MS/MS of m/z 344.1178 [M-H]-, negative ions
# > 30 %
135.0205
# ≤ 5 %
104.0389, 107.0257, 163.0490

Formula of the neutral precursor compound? C18H20ClN3O2. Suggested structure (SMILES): c1(CC2CN(C(=O)Nc3ccc(=O)n(CC)c3)C2)ccccc1Cl. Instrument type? Bruker timsTOF Pro 2. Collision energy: 60 eV. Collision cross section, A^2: 194.7.
